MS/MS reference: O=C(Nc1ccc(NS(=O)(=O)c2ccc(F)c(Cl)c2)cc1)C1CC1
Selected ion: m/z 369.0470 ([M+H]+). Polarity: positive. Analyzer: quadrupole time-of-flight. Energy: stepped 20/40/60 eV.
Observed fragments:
m/z|RA|assignment
80.0500|6|
107.0610|100|
128.9907|4|C6H3ClF+
147.0923|4|
175.0873|24|
192.9521|3|C6H3ClFO2S+
299.0054|3|C12H9ClFN2O2S+
369.0473|71|C16H15ClFN2O3S+
Ion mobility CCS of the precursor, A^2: 189.2
